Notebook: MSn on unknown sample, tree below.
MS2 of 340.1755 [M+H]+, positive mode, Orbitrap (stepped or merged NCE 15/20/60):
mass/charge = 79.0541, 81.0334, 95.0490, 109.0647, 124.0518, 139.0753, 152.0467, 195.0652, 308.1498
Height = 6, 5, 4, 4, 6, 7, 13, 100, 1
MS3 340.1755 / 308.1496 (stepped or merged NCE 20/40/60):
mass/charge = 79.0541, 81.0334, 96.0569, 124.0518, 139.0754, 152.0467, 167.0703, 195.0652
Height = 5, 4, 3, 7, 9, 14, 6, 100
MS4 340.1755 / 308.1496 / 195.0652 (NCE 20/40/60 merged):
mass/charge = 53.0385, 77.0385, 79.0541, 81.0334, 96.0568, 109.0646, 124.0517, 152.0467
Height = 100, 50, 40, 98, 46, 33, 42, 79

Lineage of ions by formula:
C17H26NO6+, minus CH4O gives C16H22NO5+, minus C6H11NO gives C10H11O4+
1. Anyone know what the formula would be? C17H25NO6
2. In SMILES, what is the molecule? COC(=O)C(CC(C)C)NC(=O)c1cc(OC)c(OC)c(OC)c1
